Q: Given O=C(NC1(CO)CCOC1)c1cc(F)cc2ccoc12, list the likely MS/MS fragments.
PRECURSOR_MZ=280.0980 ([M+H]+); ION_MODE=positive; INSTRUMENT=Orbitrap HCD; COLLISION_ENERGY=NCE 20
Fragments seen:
71.049 [0.05] = C4H7O+
83.049 [0.05] = C5H7O+
100.076 [0.06] = C5H10NO+
101.060 [0.03] = C5H9O2+
163.019 [0.77] = C9H4FO2+
180.046 [0.05] = C9H7FNO2+
262.087 [0.16] = C14H13FNO3+
280.098 [1.00] = C14H15FNO4+
